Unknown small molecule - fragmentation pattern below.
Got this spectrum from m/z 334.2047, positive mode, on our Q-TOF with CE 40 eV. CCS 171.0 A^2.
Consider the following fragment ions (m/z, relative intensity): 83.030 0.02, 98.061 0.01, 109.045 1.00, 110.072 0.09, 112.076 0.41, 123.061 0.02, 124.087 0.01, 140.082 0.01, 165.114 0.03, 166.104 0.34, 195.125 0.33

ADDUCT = [M+H]+
FORMULA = C17H24FN5O
SMILES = c1(F)ccc(CN(C)CCN2CCOC(c3nncn3C)C2)cc1
